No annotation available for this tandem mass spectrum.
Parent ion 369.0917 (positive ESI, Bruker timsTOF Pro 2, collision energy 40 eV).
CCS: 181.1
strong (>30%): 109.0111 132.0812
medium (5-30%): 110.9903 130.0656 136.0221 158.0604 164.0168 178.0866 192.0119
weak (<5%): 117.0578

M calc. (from [M+H]+): 369.0917 - 1.0073 = 368.0844 Da
Taking C19H16N2O4S from the 153 candidates at 10 ppm (+3.7 ppm error, RDBE 13).
Product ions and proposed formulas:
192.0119 C9H6NO2S+, loss of C10H11NO2
178.0866 C10H12NO2+, loss of C9H5NO2S
164.0168 C8H6NOS+, loss of C11H11NO3
158.0604 C10H8NO+, loss of C9H9NO3S
136.0221 C7H6NS+, loss of C12H11NO4
132.0812 C9H10N+, loss of C10H7NO4S
130.0656 C9H8N+, loss of C10H9NO4S
Annotated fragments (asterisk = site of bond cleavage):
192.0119 *C(=O)Cc1coc(-c2cccs2)n1
178.0866 *N1Cc2ccccc2CC1C(=O)O
164.0168 *Cc1coc(-c2cccs2)n1
132.0812 *C1Cc2ccccc2CN1*
Thus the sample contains 2-{2-[2-(thiophen-2-yl)-1,3-oxazol-4-yl]acetyl}-1,2,3,4-tetrahydroisoquinoline-3-carboxylic acid (C19H16N2O4S), drawn as O=C(O)C1Cc2ccccc2CN1C(=O)Cc1coc(-c2cccs2)n1.
